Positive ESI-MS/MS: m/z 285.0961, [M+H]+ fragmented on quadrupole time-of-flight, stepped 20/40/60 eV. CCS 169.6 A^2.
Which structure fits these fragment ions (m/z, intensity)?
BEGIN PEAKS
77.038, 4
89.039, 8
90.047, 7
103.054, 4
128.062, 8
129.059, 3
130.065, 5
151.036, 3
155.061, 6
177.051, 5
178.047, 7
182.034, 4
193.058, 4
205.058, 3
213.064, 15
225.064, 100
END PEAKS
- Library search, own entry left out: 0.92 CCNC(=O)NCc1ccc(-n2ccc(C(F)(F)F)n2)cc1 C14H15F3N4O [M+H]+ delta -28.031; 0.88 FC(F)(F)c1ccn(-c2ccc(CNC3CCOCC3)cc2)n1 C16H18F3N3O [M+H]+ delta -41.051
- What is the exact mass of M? 284.0885
- Neutral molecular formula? C12H11F3N4O
- Neutral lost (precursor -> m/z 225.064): CH4N2O
- Any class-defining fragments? 77.038 = phenyl
- Anyone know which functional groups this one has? urea; benzene ring; pyrazole; trifluoromethyl
- 2D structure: c1cn(-c2ccc(CNC(N)=O)cc2)nc1C(F)(F)F
